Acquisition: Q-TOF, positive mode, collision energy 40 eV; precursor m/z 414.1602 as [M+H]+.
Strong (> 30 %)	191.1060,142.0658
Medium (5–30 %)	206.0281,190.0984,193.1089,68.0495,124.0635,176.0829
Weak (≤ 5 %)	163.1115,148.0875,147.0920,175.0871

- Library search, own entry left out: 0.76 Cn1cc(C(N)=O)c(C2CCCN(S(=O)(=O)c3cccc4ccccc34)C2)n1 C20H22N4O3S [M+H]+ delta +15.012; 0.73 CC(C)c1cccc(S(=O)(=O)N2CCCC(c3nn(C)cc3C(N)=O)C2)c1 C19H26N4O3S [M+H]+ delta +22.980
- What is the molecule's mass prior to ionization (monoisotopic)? 413.1522
- Formulas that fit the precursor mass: C20H23N5O3S (+1.8 ppm), C10H21F6N9S (-3.8 ppm), C14H25ClF5N3O3 (+6.0 ppm), C11H22F2N9O4P (+7.0 ppm); 137 CHNOPSFCl formulas within 10 ppm
- What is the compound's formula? C20H23N5O3S
- Precursor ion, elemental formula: C20H24N5O3S+
- Major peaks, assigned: 206.0281 C10H8NO2S+, 193.1089 C9H13N4O+, 190.0984 C10H12N3O+, 142.0658 C10H8N+, 68.0495 C4H6N+
- Which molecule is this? 1-methyl-3-{1-[(3-methylquinolin-8-yl)sulfonyl]piperidin-3-yl}-1H-pyrazole-4-carboxamide
- Molecular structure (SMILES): S(=O)(=O)(c1cccc2cc(C)cnc12)N1CCCC(c2nn(C)cc2C(N)=O)C1
